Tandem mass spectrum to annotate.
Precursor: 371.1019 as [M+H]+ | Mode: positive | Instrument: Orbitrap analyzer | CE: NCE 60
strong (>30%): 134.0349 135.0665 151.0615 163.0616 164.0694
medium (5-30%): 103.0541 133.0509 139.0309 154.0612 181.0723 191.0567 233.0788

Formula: C17H15ClN6O2
Smiles: Cn1cnc2ncn(Cc3nc(CCc4ccc(Cl)cc4)no3)c(=O)c21
